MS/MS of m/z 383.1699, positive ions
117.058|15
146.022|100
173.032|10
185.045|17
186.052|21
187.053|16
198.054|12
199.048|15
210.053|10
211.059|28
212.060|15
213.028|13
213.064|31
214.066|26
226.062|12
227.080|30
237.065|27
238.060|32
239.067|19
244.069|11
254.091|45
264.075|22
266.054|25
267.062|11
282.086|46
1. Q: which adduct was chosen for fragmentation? [M+H]+
2. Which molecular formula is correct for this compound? C18H21F3N4O2
3. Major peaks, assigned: 282.086 C13H11F3N3O+, 266.054 C12H7F3N3O+, 264.075 C13H9F3N3+, 254.091 C14H12N3O2+, 146.022 C6H3F3N+
4. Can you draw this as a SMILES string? CC(C)c1c(C(=O)N2CCC(O)CC2)cnn1-c1ccc(C(F)(F)F)cn1
5. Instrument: Bruker timsTOF Pro 2
6. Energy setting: 60 eV
7. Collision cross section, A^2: 190.2
